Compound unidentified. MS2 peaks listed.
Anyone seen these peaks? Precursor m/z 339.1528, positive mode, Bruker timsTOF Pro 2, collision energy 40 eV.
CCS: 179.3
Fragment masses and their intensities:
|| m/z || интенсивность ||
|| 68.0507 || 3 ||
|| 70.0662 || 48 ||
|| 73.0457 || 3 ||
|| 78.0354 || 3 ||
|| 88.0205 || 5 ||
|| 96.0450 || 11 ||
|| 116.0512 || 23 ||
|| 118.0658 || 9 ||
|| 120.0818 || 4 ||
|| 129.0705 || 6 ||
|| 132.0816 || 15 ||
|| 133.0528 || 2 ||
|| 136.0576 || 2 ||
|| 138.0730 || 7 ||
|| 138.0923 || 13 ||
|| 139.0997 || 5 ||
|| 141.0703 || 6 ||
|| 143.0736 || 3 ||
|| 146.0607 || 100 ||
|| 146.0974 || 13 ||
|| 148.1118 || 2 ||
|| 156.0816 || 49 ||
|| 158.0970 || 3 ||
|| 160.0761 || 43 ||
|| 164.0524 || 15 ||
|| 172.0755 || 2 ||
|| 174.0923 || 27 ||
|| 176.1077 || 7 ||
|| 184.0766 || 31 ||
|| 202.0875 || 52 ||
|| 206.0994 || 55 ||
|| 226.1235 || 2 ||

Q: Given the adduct [M+H]+, what is the neutral mass? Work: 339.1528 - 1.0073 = 338.1455 Da.
Formula: C17H20F2N2O3, +3.9 ppm, RDBE 8 (one of 51 candidates at 10 ppm).
Observed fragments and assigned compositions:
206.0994 C9H14F2NO2+, loss of C8H7NO
160.0761 C10H10NO+, loss of C7H11F2NO2
156.0816 C8H11FNO+, loss of C9H10FNO2
146.0607 C6H9FNO2+, loss of C11H12FNO
70.0662 C4H8N+, loss of C13H13F2NO3; pyrrolinium (proline/pyrrolidine immonium)
Note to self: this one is N1(C(=O)CCCc2ccc3c(c2)CC(=O)N3)CCC(OC(F)F)C1, C17H20F2N2O3.
